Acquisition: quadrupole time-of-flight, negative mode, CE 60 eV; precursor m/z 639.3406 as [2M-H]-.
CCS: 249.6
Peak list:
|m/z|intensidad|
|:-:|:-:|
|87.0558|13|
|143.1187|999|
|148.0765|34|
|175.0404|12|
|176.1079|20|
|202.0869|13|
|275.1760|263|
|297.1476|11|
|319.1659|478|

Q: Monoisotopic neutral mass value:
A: 320.1736
Q: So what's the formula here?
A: C17H24N2O4
Q: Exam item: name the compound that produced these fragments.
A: 4-(2-{[1-(tert-butylcarbamoyl)ethyl]carbamoyl}ethyl)benzoic acid
Q: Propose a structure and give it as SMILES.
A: CC(NC(=O)CCc1ccc(C(=O)O)cc1)C(=O)NC(C)(C)C
